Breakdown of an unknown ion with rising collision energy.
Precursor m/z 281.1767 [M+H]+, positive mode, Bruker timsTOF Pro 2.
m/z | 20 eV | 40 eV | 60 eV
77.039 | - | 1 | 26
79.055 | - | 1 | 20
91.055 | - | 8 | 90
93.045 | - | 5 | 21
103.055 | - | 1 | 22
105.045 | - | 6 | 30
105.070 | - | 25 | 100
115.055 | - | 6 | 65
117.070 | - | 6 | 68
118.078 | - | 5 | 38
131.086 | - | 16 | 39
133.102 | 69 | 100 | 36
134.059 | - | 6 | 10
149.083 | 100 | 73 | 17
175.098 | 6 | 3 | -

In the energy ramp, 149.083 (C7H9N4+) starts as the base peak and 105.070 (C8H9+) ends as it.
{"formula": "C17H20N4", "smiles": "Cc1ccc(C(C)N(C)c2nc(C)cc(C#N)n2)c(C)c1", "name": "2-{[1-(2,4-dimethylphenyl)ethyl](methyl)amino}-6-methylpyrimidine-4-carbonitrile"}
